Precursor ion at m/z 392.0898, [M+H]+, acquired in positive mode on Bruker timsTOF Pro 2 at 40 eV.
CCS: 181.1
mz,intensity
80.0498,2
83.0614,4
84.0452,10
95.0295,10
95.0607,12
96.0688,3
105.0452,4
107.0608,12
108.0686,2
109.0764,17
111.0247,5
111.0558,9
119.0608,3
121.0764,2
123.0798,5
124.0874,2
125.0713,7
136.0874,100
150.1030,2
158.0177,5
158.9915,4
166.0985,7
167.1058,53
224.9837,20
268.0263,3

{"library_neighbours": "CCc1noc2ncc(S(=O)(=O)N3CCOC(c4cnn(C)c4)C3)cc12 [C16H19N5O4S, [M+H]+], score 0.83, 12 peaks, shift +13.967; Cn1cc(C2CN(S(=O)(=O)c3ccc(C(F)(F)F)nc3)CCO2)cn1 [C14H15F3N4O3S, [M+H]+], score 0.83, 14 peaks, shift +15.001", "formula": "C15H16F3N3O4S", "fragments": "224.9837 C7H4F3O3S+; 136.0874 C7H10N3+; 125.0713 C6H9N2O+; 111.0558 C5H7N2O+; 109.0764 C6H9N2+; 107.0608 C6H7N2+; 95.0607 C5H7N2+; 84.0452 C4H6NO+", "smiles": "Cn1cc(C2CN(S(=O)(=O)c3ccccc3OC(F)(F)F)CCO2)cn1"}
